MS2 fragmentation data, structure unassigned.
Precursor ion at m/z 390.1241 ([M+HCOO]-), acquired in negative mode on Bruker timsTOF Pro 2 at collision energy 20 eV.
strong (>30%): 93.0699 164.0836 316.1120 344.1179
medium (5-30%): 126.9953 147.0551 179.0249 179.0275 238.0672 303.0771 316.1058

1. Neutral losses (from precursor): CH2O2 (formic acid from the adduct) to 344.1179
2. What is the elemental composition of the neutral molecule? C18H20ClN3O2
3. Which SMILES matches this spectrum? C#CCCC1(CCC(=O)NC2CCCOc3c(Cl)cccc32)N=N1
